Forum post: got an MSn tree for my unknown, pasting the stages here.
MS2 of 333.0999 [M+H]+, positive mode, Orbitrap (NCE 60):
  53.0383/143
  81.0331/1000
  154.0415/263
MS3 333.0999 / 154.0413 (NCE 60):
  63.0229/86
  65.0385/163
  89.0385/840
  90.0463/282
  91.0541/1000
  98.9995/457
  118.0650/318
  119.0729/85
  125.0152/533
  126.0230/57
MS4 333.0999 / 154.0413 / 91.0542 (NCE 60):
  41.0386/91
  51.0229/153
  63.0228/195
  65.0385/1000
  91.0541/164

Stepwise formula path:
C17H18ClN2O3+, minus C9H9NO3 gives C8H9ClN+, minus CH2ClN gives C7H7+
What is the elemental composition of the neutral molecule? C17H17ClN2O3
SMILES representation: Cc1ccc(N2CC(C(=O)NCc3ccco3)CC2=O)cc1Cl
Compound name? 1-(3-chloro-4-methylphenyl)-N-(furan-2-ylmethyl)-5-oxopyrrolidine-3-carboxamide
